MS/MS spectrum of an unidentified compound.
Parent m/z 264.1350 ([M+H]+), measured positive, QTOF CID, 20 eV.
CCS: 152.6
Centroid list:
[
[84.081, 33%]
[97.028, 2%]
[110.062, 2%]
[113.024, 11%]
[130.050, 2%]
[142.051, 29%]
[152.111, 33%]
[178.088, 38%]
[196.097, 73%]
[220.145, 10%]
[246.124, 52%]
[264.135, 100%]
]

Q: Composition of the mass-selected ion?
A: C13H18N3O3+
Q: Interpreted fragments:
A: 246.124 C13H16N3O2+, 220.145 C12H18N3O+, 196.097 C10H14NO3+, 178.088 C10H12NO2+, 142.051 C6H8NO3+, 113.024 C5H5O3+, 84.081 C5H10N+
Q: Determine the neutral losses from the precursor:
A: H2O (water) to 246.124, CO2 (carbon dioxide) to 220.145
Q: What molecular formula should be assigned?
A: C13H17N3O3
Q: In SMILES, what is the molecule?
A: O=C(O)C1(C(=O)N2CCCC(n3cccn3)C2)CC1
